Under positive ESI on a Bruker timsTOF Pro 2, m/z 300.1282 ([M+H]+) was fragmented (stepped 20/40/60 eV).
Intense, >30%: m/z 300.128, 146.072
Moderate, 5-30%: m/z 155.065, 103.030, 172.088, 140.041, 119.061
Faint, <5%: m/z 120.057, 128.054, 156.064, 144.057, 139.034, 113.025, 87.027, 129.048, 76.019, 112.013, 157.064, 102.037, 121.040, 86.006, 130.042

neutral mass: 299.1205
fragments: 155.065 C7H11N2S+; 146.072 C8H8N3+; 103.030 C6H3N2+
formula: C15H17N5S
groups: aniline nitrogen, nitrile, pyridine, piperazine, thiazole
smiles: CCc1cnc(N2CCN(c3ccc(C#N)cn3)CC2)s1
